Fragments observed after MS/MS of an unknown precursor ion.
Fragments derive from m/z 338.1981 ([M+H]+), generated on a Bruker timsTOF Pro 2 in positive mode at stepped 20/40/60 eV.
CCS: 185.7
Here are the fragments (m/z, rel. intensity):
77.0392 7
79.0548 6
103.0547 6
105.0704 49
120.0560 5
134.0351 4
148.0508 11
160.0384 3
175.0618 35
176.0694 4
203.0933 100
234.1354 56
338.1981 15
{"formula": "C19H23N5O", "smiles": "CCn1cc(C(=O)N(C)C(C)c2ccccc2)c(-c2cnn(C)c2)n1"}
